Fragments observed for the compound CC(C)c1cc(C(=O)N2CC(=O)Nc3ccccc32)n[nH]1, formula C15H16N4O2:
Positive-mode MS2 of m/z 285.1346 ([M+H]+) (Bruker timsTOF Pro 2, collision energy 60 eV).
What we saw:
**dominant (30-100%)** 94.054 [C5H6N2+] / 122.049 [C6H6N2O+] / 137.072 [C7H9N2O+]
**intermediate (5-30%)** 67.042 / 82.066
**minor (0-5%)** 67.030 [C3H3N2+] / 77.039 [C6H5+] / 93.046 [C5H5N2+]
